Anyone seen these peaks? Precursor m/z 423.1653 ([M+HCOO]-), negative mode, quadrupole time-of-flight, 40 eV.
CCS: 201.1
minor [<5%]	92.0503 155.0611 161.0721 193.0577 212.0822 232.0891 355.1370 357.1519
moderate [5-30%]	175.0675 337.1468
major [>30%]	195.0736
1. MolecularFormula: C19H21F3N4O
2. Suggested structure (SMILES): Cc1nc2c(c(C(F)(F)F)n1)CC(C(=O)NCCNc1ccccc1)CC2
3. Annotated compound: 2-methyl-N-[2-(phenylamino)ethyl]-4-(trifluoromethyl)-5,6,7,8-tetrahydroquinazoline-6-carboxamide
